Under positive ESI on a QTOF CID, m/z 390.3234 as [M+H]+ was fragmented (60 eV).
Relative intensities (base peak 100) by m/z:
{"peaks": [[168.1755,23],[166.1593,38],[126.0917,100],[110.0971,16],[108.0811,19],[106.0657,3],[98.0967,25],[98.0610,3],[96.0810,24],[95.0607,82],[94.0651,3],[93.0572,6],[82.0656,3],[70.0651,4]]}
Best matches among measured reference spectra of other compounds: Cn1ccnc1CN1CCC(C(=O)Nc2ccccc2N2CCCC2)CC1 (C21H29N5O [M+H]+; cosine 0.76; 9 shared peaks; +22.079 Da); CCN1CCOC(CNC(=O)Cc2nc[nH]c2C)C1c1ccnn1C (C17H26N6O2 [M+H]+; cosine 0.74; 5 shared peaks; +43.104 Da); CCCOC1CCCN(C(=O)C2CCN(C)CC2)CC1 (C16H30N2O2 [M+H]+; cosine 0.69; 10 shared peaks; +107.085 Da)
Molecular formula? C22H39N5O
Please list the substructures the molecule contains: amide, tertiary amine, piperidine, imidazole
SMILES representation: CC(C)CCN1CCC(CNC(=O)C2CCN(Cc3nccn3C)CC2)CC1
